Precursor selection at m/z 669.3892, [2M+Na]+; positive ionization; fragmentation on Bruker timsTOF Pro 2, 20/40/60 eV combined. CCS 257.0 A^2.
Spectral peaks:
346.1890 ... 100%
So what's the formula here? C20H25N3O
Fragment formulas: 346.1890 C20H25N3NaO+
